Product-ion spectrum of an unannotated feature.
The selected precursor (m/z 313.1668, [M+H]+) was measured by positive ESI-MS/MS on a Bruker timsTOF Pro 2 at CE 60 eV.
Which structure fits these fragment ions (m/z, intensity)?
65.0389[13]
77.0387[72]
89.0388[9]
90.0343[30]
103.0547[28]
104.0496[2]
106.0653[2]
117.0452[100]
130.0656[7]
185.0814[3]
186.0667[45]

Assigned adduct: [M+H]+. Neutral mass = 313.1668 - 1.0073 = 312.1595 Da.
Elemental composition C17H20N4O2 (+2.9 ppm, RDBE 10), picked from 31 formulas within 10 ppm.
Annotated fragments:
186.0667 C10H8N3O+, loss of C7H13NO
90.0343 C6H4N+, loss of C11H17N3O2
77.0387 C6H5+, loss of C11H16N4O2; phenyl
65.0389 C5H5+, loss of C12H16N4O2
Matched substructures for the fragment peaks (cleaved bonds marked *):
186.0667 *C(=O)c1nn(-c2ccccc2)nc1C
77.0387 *c1ccccc1
65.0389 *C1CCCC1*
Output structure C1COC2CCCC2N1C(=O)c1nn(-c2ccccc2)nc1C, formula C17H20N4O2.
